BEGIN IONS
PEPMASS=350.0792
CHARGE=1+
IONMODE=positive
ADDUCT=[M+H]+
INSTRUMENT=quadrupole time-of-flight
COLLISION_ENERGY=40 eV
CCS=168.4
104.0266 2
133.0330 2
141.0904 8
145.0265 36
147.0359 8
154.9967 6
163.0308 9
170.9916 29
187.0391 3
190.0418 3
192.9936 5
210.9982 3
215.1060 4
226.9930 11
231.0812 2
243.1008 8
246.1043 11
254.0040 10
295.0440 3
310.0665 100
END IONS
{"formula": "C13H14F3N3O3S", "rdbe": "7", "name": "N-(5-tert-butyl-1,2,4-oxadiazol-3-yl)-2-(trifluoromethyl)benzene-1-sulfonamide", "smiles": "CC(C)(C)c1nc(NS(=O)(=O)c2ccccc2C(F)(F)F)no1"}
